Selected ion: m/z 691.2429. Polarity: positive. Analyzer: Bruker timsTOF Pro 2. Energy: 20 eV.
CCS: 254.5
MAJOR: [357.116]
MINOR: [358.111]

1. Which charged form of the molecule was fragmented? [2M+Na]+
2. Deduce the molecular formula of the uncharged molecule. C16H19FN4OS
3. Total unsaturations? 9
